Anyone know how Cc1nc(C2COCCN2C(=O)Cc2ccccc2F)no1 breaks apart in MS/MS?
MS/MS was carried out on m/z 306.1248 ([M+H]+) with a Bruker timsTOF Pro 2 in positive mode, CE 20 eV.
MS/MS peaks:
86.060 / 999 <C4H8NO+>
170.093 / 835
109.045 / 289 <C7H6F+>
222.093 / 200 <C12H13FNO2+>
306.125 / 92 <C15H17FN3O3+>
128.082 / 49 <C5H10N3O+>
264.115 / 26 <C13H15FN3O2+>
Ion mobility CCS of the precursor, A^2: 165.8
